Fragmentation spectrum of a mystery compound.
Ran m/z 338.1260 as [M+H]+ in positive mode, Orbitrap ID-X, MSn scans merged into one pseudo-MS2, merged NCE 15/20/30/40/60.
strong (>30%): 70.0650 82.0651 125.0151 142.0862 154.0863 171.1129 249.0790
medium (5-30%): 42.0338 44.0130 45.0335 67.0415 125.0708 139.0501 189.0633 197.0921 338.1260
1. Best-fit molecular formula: C16H20ClN3O3
2. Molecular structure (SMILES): CC1OC2(CCN(C(=O)NCc3ccccc3Cl)CC2)NC1=O
